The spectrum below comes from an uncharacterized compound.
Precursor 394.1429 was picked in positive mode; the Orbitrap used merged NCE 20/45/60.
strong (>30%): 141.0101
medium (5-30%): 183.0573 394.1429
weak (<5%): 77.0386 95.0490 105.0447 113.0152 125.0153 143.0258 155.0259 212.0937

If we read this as [M+H]+, the neutral should be 394.1429 - 1.0073 = 393.1356 Da.
Of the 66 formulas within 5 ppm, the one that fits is C21H20ClN5O (0.0 ppm, RDBE 14).
Interpreting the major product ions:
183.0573 C10H12ClO+, loss of C11H9N5
141.0101 C7H6ClO+, loss of C14H15N5
113.0152 C6H6Cl+, loss of C15H15N5O
Record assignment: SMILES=CC(C)Oc1cc(Cl)ccc1CNc1cc(-c2ccccc2)nc2ncnn12; formula=C21H20ClN5O
